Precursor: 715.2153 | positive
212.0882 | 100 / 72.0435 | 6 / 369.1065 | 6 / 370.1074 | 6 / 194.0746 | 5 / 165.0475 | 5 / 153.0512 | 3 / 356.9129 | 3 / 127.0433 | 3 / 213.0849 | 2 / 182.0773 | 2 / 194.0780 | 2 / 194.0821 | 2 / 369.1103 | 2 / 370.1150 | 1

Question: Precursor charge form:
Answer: [2M+Na]+
Question: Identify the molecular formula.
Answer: C18H16F2N2O3
Question: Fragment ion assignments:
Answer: 212.0882 C11H12F2NO+, 194.0746 C9H11F2NNa+, 72.0435 C3H6NO+
Question: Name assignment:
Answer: 5-(2,5-difluorophenyl)-1-{[5-(furan-2-yl)-1,2-oxazol-3-yl]methyl}pyrrolidin-3-ol
Question: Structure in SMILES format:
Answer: OC1CC(c2cc(F)ccc2F)N(Cc2cc(-c3ccco3)on2)C1
Question: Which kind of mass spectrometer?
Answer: Bruker timsTOF Pro 2
Question: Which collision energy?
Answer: 60 eV
Question: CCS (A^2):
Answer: 243.3
